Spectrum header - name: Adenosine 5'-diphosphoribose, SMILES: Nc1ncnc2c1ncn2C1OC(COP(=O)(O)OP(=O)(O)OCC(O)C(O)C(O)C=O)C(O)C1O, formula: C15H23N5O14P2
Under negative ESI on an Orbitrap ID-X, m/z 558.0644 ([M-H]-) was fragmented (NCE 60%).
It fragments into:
78.959 (100, O3P-), 96.969 (27, H2O4P-), 134.047 (13, C5H4N5-), 150.980 (3, C3H4O5P-), 158.925 (20, HO6P2-)
